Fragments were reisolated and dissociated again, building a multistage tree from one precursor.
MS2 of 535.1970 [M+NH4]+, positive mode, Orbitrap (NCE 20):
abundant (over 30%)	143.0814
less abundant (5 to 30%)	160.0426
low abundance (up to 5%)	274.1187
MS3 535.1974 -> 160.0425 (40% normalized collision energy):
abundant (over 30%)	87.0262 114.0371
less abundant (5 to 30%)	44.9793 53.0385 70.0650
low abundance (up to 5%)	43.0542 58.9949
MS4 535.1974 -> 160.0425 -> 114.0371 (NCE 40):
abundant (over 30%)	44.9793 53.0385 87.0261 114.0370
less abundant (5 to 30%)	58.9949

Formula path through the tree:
C23H31N6O7S+ -(C17H21N5O5)-> C6H10NO2S+ -(CH2O2)-> C5H8NS+
1. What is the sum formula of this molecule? C23H27N5O7S
2. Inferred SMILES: CCN1CCN(C(=O)NC(C(=O)NC2C(=O)N3C2SC(C)(C)C3C(=O)O)c2ccccc2)C(=O)C1=O
3. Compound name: piperacillin
